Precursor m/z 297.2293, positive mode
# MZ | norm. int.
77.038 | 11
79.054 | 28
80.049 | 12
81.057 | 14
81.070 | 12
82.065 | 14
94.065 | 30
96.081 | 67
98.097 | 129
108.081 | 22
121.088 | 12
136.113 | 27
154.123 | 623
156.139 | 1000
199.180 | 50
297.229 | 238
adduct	[M+H]+
formula	C15H28N4O2
smiles	CCc1nnc(CN(C)CC2CCN(CC(C)O)CC2)o1
name	1-[4-({[(5-ethyl-1,3,4-oxadiazol-2-yl)methyl](methyl)amino}methyl)piperidin-1-yl]propan-2-ol
instrument	Bruker timsTOF Pro 2
collision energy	stepped 20/40/60 eV
ccs	167.0
